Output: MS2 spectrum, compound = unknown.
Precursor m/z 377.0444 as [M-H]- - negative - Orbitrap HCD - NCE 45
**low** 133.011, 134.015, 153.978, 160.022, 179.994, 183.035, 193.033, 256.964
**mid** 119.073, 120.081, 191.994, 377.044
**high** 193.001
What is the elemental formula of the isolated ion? C17H17N2O2S3-. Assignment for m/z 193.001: C9H7NS2-. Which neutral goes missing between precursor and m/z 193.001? C8H10NO2S. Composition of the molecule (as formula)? C17H18N2O2S3. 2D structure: Cc1cc(C)cc(NS(=O)(=O)c2cc(-c3nc(C)cs3)sc2C)c1. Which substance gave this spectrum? N-(3,5-dimethylphenyl)-2-methyl-5-(4-methyl-1,3-thiazol-2-yl)thiophene-3-sulfonamide.
